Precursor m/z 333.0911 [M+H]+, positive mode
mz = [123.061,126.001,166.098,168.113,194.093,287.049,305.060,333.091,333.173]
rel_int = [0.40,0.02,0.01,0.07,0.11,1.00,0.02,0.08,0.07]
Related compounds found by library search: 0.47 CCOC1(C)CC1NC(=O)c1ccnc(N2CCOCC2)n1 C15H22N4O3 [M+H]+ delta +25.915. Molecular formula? C16H16N2O4S. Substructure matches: ester, amide, benzene ring, thiazole. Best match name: ethyl 4-(4-methyl-1,3-thiazole-5-carbonyl)-3,4-dihydro-2H-1,4-benzoxazine-6-carboxylate. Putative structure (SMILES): CCOC(=O)c1ccc2c(c1)N(C(=O)c1scnc1C)CCO2. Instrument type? Bruker timsTOF Pro 2. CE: 20 eV. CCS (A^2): 176.3.
